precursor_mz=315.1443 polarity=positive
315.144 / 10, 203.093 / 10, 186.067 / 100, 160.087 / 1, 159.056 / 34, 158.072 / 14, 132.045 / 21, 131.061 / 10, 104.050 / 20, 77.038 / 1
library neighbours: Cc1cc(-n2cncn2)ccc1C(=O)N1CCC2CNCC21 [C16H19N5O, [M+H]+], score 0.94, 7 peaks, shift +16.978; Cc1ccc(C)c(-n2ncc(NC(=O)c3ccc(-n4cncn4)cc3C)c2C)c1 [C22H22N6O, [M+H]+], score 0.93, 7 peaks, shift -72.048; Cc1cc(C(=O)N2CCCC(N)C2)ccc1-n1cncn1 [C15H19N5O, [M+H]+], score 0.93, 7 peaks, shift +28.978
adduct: [M+H]+
neutral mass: 314.1379
formula: C16H18N4O3
smiles: Cc1cc(-n2cncn2)ccc1C(=O)NC1CCC(C(=O)O)C1
instrument: Bruker timsTOF Pro 2
collision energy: 40 eV
ccs: 177.5
